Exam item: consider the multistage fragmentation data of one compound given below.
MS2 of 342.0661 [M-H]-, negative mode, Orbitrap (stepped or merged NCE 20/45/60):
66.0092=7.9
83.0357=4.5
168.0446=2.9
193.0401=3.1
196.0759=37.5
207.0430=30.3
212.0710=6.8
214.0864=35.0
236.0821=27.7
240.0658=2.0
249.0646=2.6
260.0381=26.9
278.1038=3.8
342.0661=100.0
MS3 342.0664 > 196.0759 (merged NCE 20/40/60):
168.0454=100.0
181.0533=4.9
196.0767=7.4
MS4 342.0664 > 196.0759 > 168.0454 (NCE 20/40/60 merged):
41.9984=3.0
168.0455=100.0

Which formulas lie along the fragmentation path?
C15H12N5O3S- -(C2H2N4O2S)-> C13H10NO- -(C2H4)-> C11H6NO-
1. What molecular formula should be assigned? C15H13N5O3S
2. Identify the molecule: 1-ethyl-2-oxo-N-(1H-1,2,4-triazol-3-yl)-1,2-dihydrobenzo[cd]indole-6-sulfonamide
3. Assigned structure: CCN1C(=O)c2cccc3c(S(=O)(=O)Nc4ncn[nH]4)ccc1c23
